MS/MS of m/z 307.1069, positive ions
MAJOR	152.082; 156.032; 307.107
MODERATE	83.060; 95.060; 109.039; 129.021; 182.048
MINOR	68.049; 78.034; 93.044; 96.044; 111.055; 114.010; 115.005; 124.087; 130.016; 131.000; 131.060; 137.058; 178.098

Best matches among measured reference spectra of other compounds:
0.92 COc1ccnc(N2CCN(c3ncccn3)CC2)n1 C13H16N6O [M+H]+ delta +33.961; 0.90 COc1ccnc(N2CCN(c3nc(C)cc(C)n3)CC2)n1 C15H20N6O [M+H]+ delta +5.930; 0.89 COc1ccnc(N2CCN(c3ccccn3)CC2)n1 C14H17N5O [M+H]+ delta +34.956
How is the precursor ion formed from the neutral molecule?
[M+H]+
From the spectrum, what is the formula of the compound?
C13H15ClN6O
What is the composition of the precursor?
C13H16ClN6O+
Which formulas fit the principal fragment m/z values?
156.032 C6H7ClN3+; 152.082 C7H10N3O+; 109.039 C5H5N2O+
Please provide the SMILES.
COc1ccnc(N2CCN(c3ncc(Cl)cn3)CC2)n1
What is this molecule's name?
2-[4-(5-chloropyrimidin-2-yl)piperazin-1-yl]-4-methoxypyrimidine
MS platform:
Orbitrap ID-X
CE:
NCE 20/45/60 merged
